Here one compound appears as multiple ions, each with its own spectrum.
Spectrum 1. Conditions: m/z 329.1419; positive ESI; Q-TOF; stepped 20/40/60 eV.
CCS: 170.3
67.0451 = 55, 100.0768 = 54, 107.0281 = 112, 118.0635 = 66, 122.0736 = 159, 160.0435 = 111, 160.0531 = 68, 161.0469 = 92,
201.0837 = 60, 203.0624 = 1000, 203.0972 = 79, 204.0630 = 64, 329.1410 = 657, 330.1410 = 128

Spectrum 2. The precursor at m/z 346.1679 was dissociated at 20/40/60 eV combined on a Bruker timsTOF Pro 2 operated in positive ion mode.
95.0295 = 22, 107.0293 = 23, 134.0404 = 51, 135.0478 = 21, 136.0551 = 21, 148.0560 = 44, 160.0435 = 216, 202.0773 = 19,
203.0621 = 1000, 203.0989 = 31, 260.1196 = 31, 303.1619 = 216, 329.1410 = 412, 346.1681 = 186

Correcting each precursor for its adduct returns 345.1612 from 329.1419 as [M+H-NH3]+; 345.1606 from 346.1679 as [M+H]+.
Which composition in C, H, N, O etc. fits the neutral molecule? C17H20FN5O2. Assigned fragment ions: from the [M+H-NH3]+ precursor, 203.0624 C11H8FN2O+, 160.0435 C9H5FN2+, 100.0768 C5H10NO+. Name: 4-[1-(3-fluorophenyl)-5-methyl-1H-pyrazole-3-carbonyl]-1,4-diazepane-1-carboxamide. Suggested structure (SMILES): Cc1cc(C(=O)N2CCCN(C(N)=O)CC2)nn1-c1cccc(F)c1.
